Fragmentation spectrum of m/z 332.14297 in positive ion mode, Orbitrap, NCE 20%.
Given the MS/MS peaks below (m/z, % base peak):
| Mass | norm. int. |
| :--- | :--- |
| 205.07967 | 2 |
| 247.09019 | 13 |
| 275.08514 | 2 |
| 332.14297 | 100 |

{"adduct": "[M+H]+", "candidate_formulas": "C17H21N3O2S (+0.7 ppm), C12H24F2NO5P (-1.0 ppm), C25H17N (-1.2 ppm), C12H16F3N7O (-3.5 ppm), C14H19F2N3O4 (+4.0 ppm); 26 CHNOPSFCl formulas within 5 ppm", "formula": "C17H21N3O2S", "smiles": "CCc1cccc2sc(N3CCOC(C(=O)NC4CC4)C3)nc12"}
